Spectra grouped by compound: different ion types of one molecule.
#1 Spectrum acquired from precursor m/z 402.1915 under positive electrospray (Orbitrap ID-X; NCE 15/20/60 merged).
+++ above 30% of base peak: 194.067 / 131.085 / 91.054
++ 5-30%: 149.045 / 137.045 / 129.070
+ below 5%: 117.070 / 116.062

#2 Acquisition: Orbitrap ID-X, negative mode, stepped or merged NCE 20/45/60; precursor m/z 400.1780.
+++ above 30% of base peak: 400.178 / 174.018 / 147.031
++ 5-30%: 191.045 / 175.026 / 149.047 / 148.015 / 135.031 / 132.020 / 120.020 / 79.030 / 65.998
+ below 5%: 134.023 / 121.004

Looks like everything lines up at 401.1842 from 402.1915 as [M+H]+; 401.1853 from 400.1780 as [M-H]- neutral.
1. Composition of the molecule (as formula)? C23H23N5O2
2. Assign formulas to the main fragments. from the [M+H]+ precursor, 194.067 C7H8N5O2+; 149.045 C6H5N4O+; 137.045 C5H5N4O+; 131.085 C10H11+; 91.054 C7H7+
3. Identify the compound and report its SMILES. O=C(Cn1ncc2c(=O)[nH]cnc21)NC(CCCc1ccccc1)c1ccccc1
